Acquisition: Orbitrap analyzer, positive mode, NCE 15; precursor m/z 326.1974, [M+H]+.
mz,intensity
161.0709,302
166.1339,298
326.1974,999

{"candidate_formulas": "C18H23N5O (-0.4 ppm), C10H25ClFN9 (-1.3 ppm), C10H27N7O3S (+1.6 ppm), C13H23F4N5 (+3.6 ppm), C17H27NO5 (+3.7 ppm); 10 CHNOPSFCl formulas within 5 ppm", "formula": "C18H23N5O", "fragments": "166.1339 C9H16N3+; 161.0709 C9H9N2O+", "groups": "urea; pyridine; piperidine; pyrazole", "smiles": "Cn1nccc1C1CCN(C(=O)Nc2ccc3c(n2)CCC3)CC1"}
